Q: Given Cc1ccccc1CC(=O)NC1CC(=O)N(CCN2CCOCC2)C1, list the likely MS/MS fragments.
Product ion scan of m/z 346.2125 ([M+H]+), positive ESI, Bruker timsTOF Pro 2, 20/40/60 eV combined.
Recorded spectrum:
{"peak_list": [[346.213,83],[259.145,5],[197.129,7],[114.092,4],[110.061,100],[82.066,19]]}
